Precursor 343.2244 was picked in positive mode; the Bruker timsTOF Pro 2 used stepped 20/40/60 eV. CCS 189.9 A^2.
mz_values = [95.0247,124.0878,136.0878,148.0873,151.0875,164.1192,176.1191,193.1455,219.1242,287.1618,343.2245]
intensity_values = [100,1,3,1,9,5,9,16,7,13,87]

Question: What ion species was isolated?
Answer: [M+H]+
Question: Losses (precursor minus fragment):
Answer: C4H8 (butene) to 287.1618
Question: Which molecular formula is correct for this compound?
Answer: C18H26N6O
Question: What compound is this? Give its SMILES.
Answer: C1CC(c2nnc3n2CCC3)CN(C(=O)c2cnn(C(C)(C)C)c2)C1
Question: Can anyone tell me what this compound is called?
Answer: 1-(1-tert-butyl-1H-pyrazole-4-carbonyl)-3-{5H,6H,7H-pyrrolo[2,1-c][1,2,4]triazol-3-yl}piperidine
